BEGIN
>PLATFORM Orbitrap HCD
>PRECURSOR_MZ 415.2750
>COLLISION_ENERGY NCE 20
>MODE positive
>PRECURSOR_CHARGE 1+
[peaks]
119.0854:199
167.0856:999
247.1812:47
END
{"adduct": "[M+H]+", "formula": "C28H34N2O", "groups": "tertiary amine, benzene ring, piperazine", "smiles": "c1ccc(CCCN2CCN(CCOC(c3ccccc3)c3ccccc3)CC2)cc1"}
